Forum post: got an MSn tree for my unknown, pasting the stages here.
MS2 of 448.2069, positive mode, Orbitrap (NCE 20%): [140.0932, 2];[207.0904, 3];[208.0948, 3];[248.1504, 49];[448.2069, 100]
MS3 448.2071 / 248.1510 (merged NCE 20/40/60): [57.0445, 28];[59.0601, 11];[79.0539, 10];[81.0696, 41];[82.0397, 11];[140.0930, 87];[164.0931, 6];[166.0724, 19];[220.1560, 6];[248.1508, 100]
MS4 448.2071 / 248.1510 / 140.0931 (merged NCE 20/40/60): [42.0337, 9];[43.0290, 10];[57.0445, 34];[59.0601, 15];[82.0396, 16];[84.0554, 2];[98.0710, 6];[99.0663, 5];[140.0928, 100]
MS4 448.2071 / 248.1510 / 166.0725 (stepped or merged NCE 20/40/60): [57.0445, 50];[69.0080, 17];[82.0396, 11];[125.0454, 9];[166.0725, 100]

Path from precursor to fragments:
C21H25F3N7O+, minus C9H7F3N2 gives C12H18N5O+, minus C7H8O gives C5H10N5+
Question: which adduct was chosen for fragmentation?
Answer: [M+H]+
Question: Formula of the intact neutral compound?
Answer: C21H24F3N7O
Question: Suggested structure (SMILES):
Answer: CNc1nc(C)nc(NC2CCCC(C(=O)NCc3ccc(C#N)cc3C(F)(F)F)C2)n1
